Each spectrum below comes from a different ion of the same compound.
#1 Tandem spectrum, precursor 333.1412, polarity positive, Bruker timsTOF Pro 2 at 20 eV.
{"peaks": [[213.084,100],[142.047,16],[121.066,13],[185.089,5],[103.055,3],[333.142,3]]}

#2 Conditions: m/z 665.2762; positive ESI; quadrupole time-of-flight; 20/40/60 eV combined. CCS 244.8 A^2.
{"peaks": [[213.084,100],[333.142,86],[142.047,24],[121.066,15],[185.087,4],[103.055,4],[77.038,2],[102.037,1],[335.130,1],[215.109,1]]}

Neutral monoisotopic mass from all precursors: 332.1339 from 333.1412 as [M+H]+; 332.1345 from 665.2762 as [2M+H]+.
Formula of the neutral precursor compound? C18H18F2N2O2. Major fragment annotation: from the [2M+H]+ precursor, 213.084 C10H11F2N2O+; 185.087 C9H11F2N2+; 142.047 C7H6F2N+. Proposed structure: O=C1C(NC(CO)c2ccccc2)CCN1c1c(F)cccc1F.
